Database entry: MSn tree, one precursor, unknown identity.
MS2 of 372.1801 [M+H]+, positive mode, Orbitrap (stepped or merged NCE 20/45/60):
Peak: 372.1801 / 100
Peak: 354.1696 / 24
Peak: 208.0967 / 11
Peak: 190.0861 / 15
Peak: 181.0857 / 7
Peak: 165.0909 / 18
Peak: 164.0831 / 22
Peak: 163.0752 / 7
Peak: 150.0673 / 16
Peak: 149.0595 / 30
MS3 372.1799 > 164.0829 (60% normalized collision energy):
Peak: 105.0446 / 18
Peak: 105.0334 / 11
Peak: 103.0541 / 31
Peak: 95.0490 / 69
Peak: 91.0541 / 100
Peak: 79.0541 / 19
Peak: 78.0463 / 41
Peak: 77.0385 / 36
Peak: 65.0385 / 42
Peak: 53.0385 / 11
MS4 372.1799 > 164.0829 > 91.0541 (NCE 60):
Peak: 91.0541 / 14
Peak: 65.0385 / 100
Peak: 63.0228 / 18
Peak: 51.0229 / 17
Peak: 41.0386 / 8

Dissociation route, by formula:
C21H26NO5+ -(C11H14NO3)-> C10H12O2+ -(C3H5O2)-> C7H7+
Which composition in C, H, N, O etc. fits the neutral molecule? C21H25NO5. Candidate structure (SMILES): COc1cc2c(cc1OC)C1Cc3ccc(OC)c(OC)c3C[N+]1([O-])CC2. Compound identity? Corynoxidine.
